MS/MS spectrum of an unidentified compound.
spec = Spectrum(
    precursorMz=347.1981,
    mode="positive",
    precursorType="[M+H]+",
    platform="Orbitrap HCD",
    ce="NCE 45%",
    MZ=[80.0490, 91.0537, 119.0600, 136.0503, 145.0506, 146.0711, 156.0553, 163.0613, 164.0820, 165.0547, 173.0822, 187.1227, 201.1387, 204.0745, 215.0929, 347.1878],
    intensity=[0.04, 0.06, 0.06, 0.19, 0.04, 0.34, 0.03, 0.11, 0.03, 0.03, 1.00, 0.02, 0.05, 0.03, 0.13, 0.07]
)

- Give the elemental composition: C20H22N6
- Candidate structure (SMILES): CC(C)(C)c1nc2ccccc2n1C1CN(c2nccn3nccc23)C1
- Substance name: 2-tert-butyl-1-(1-{pyrazolo[1,5-a]pyrazin-4-yl}azetidin-3-yl)-1H-1,3-benzodiazole
